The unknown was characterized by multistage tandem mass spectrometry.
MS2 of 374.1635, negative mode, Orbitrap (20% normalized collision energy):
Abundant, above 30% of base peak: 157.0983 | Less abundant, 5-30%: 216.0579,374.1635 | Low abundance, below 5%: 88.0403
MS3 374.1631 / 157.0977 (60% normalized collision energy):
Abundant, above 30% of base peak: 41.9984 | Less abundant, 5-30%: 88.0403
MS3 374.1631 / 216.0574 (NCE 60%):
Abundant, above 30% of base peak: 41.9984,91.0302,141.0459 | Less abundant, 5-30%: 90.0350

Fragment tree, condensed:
C18H21FN5O3-, minus C11H8FN3O gives C7H13N2O2-
C18H21FN5O3-, minus C7H14N2O2 gives C11H7FN3O-
{"adduct": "[M-H]-", "formula": "C18H22FN5O3", "smiles": "COCC(=O)N1CCN(C(=O)NCc2ccc(-n3ccnc3)c(F)c2)CC1"}
